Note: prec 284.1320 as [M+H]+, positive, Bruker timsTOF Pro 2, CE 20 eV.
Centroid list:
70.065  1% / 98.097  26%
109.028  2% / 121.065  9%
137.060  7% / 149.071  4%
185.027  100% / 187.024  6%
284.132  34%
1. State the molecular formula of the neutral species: C14H21NO3S
2. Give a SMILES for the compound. CCOc1ccc(S(=O)(=O)N2CCCCCC2)cc1
